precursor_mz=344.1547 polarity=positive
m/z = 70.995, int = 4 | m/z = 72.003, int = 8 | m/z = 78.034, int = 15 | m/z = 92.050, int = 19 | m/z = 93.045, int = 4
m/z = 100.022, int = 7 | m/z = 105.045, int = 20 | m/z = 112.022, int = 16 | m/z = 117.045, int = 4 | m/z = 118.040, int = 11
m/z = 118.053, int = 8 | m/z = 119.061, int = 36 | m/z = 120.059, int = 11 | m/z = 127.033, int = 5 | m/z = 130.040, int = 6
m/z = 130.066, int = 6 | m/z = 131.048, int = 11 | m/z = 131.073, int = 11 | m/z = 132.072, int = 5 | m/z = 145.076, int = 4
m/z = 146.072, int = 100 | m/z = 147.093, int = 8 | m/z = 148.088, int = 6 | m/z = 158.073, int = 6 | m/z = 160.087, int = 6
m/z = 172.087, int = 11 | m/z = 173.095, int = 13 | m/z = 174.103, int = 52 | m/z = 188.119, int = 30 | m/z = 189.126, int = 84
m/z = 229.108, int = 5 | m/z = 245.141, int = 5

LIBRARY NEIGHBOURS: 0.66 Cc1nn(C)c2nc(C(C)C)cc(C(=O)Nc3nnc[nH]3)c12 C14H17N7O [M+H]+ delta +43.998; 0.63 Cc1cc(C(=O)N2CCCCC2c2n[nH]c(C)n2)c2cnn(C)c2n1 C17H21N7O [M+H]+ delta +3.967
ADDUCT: [M+H]+
FORMULA: C17H21N5OS
PRECURSOR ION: C17H22N5OS+
FRAGMENTS: 188.119 C11H14N3+, 174.103 C10H12N3+, 172.087 C10H10N3+, 146.072 C8H8N3+, 112.022 C5H6NS+
RDBE: 10
SMILES: Cc1csc(CNC(=O)c2cc(C(C)C)nc3c2c(C)nn3C)n1
INSTRUMENT: Bruker timsTOF Pro 2
COLLISION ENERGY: 60 eV
CCS: 188.9
